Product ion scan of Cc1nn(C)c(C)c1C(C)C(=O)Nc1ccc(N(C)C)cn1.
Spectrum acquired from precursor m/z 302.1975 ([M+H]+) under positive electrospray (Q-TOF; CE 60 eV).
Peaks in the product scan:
mz,intensity,formula
80.051,89,C5H6N+
81.059,103,
94.066,66,C6H8N+
95.061,44,C5H7N2+
96.082,40,
106.054,33,C6H6N2+
107.061,37,C6H7N2+
109.077,60,C6H9N2+
121.077,141,C7H9N2+
122.081,214,
137.108,999,C8H13N2+
